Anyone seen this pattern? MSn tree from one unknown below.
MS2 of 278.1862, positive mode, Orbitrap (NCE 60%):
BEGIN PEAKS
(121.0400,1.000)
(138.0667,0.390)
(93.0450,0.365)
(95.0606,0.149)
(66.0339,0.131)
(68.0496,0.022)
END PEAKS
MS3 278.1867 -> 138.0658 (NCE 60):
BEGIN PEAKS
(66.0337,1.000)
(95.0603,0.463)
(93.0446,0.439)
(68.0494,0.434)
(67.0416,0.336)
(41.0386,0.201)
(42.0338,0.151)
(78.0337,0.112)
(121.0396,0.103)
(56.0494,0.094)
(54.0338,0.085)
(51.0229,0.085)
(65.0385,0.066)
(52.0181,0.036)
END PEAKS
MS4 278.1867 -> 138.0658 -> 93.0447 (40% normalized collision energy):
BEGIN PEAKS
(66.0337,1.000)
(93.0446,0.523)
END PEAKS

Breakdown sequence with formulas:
C15H24N3O2+ -(C9H16O)-> C6H8N3O+ -(CH3NO)-> C5H5N2+
adduct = [M+H]+
formula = C15H23N3O2
smiles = Cc1nnccc1C(=O)NC1(CO)CCCCCCC1
